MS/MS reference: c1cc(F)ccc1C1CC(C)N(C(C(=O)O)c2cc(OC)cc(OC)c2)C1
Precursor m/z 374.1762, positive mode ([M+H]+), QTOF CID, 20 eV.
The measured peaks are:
151.0762 4
178.1034 14 C11H13FN+
180.1195 10 C11H15FN+
195.0656 28 C10H11O4+
298.1596 3 C19H21FNO+
328.1723 3 C20H23FNO2+
330.1868 77 C20H25FNO2+
374.1769 100 C21H25FNO4+
CCS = 192.0
